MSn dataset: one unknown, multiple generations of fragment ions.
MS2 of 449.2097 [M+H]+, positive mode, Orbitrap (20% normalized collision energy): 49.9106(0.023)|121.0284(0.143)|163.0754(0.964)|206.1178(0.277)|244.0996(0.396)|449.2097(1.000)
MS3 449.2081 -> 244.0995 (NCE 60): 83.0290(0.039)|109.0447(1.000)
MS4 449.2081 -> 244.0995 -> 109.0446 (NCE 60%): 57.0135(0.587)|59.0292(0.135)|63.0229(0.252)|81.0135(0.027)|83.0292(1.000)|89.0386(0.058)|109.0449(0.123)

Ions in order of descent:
C24H26FN6O2+ -(C12H15NO2)-> C12H11FN5+ -(C5H5N5)-> C7H6F+
Molecular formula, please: C24H25FN6O2. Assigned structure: CC(C)Oc1ccc(C(=O)NCCn2ncc3c(NCc4ccc(F)cc4)ncnc32)cc1.
